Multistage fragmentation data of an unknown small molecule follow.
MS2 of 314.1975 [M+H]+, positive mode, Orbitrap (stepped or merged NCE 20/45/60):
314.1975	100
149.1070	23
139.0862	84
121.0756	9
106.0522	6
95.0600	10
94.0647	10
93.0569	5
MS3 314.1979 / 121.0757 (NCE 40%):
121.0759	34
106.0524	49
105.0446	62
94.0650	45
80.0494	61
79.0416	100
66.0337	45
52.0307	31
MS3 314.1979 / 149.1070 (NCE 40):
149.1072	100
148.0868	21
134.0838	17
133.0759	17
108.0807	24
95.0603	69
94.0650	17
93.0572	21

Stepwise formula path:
C17H24N5O+, minus C10H15N3O gives C7H9N2+
C17H24N5O+, minus C8H11N3O gives C9H13N2+
Q: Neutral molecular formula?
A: C17H23N5O
Q: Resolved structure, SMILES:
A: CN(C)c1ccnc(C(=O)N2CCCCC2c2ccnn2C)c1
